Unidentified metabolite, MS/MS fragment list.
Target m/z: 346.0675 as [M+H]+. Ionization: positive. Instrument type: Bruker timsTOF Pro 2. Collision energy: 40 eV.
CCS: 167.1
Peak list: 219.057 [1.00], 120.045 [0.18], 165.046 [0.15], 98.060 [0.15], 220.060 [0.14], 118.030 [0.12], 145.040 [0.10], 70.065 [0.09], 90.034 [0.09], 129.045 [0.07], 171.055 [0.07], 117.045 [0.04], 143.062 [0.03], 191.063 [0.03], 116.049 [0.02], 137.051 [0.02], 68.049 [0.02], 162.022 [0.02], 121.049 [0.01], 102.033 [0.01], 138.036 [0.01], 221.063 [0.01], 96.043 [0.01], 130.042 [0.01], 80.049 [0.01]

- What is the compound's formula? C13H13F2N3O4S
- Identify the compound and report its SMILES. S1(=O)(=O)C(c2nc(-c3ccccc3OC(F)F)no2)CCN1C
- Name: 5-{3-[2-(difluoromethoxy)phenyl]-1,2,4-oxadiazol-5-yl}-2-methyl-1lambda6,2-thiazolidine-1,1-dione
